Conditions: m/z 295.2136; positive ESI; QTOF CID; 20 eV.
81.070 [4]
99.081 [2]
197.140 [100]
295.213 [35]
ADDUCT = [M+H]+
NEUTRAL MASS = 294.2056
FORMULA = C15H26N4O2
SMILES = C1CC(c2n[nH]c(=O)n2CC)CCN1C(=O)CCC(C)C
